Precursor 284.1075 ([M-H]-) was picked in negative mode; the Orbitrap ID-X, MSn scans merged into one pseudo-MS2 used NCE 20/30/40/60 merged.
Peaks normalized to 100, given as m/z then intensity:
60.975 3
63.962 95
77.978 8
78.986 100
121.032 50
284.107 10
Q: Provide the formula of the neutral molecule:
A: C12H19N3O3S
Q: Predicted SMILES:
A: CC(C)S(=O)(=O)CC(=O)Nc1c2c(nn1C)CCC2
